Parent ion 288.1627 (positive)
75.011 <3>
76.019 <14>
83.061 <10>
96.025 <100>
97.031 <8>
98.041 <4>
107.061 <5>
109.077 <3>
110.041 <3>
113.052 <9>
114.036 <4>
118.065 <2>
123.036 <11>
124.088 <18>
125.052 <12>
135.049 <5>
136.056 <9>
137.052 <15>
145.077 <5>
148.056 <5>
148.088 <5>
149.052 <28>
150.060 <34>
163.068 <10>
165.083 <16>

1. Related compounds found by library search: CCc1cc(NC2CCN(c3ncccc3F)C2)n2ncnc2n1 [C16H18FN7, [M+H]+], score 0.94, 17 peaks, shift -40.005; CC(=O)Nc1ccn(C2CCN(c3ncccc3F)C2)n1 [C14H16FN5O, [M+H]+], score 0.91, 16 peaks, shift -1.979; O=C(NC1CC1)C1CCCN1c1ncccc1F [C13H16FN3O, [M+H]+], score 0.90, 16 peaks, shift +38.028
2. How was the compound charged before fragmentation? [M+H]+
3. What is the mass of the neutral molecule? 287.1546
4. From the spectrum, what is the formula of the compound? C15H18FN5
5. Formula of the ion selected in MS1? C15H19FN5+
6. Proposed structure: c1(NC2CCN(c3ncccc3F)C2)cc(C)nc(C)n1
7. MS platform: Bruker timsTOF Pro 2
8. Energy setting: 60 eV
